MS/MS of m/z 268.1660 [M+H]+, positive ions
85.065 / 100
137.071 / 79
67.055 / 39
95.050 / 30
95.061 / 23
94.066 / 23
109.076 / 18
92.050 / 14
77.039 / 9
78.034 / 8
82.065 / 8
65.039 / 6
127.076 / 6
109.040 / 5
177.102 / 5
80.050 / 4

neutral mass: 267.1583
formula: C13H21N3O3
smiles: COCCC1(c2nc(C(C)(C)NC(C)=O)no2)CC1
instrument: Bruker timsTOF Pro 2
collision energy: 40 eV
ccs: 159.5
